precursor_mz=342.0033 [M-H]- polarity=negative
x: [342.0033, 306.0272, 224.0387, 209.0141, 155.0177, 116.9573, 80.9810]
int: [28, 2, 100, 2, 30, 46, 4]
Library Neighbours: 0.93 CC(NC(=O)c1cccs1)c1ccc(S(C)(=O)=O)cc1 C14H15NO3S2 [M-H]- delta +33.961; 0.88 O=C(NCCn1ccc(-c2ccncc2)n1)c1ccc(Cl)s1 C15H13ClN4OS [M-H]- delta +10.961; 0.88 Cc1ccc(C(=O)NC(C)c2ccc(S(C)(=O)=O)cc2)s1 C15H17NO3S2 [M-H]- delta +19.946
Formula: C14H14ClNO3S2
Precursor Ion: C14H13ClNO3S2-
Fragments: 224.0387 C10H10NO3S-, 155.0177 C7H7O2S-, 116.9573 C4H2ClS-, 80.9810 C4HS-
Smiles: CC(NC(=O)c1ccc(Cl)s1)c1ccc(S(C)(=O)=O)cc1
Instrument: Bruker timsTOF Pro 2
Collision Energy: 20 eV
Ccs: 181.1
